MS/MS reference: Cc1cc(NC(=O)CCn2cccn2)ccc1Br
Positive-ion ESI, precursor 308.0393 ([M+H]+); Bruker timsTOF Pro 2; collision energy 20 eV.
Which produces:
# MZ,rel_int %
123.0555,100
240.0025,66
308.0395,9
69.0447,8
161.0837,4
221.9914,4
160.0762,2
